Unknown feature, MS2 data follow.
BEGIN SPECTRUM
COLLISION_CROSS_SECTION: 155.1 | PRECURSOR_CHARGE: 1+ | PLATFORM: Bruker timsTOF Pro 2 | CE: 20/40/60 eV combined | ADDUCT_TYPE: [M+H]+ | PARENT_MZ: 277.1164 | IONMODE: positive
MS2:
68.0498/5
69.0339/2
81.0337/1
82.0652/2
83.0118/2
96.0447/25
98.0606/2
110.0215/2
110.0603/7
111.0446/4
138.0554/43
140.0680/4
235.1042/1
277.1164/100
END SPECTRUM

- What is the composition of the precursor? C12H16F3N2O2+
- Based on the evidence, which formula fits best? C12H15F3N2O2
- double_bond_equivalents: 5
- Functional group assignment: amide; trifluoromethyl
- Annotated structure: CCc1noc(C)c1C(=O)N(CC(F)(F)F)C1CC1
